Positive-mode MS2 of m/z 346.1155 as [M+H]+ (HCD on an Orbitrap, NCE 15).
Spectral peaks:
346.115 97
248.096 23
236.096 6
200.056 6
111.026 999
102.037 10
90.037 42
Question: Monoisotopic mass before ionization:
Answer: 345.1082
Question: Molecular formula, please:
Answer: C16H19N5S2
Question: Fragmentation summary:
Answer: 111.026 C6H7S+, 90.037 C3H8NS+
Question: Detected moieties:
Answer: secondary amine; thioether; benzene ring; thiophene
Question: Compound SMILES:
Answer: S(CCCNCc1sccc1C)c1nnnn1-c1ccccc1
